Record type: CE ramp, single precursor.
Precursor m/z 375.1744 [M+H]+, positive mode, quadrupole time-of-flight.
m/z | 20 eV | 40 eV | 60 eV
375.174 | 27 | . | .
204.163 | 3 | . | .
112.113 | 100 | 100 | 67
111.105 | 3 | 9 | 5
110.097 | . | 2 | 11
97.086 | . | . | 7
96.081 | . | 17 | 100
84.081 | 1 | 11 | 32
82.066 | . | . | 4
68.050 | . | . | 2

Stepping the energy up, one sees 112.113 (C7H14N+) lose its lead to 96.081 (C6H10N+).
Identify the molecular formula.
C20H26N2O3S
Top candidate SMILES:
CCN1CCC(N(c2ccccc2)S(=O)(=O)c2ccccc2OC)CC1
What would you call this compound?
N-(1-ethylpiperidin-4-yl)-2-methoxy-N-phenylbenzene-1-sulfonamide
